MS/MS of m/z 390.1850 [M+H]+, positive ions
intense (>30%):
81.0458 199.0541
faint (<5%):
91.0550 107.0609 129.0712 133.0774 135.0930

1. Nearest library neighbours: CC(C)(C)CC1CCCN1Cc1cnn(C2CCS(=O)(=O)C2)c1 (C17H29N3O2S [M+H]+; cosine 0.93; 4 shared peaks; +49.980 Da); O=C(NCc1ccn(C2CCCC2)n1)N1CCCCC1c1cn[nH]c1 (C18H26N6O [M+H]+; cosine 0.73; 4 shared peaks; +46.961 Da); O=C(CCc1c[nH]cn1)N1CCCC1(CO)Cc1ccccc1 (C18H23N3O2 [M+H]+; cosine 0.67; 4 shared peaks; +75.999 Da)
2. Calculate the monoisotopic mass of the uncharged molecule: 389.1773
3. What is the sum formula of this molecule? C20H27N3O3S
4. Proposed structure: O=S1(=O)CCC(n2cc(CNCC3(c4ccccc4)CCOCC3)cn2)C1
5. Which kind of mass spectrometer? Bruker timsTOF Pro 2
6. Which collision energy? 60 eV
7. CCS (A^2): 191.8
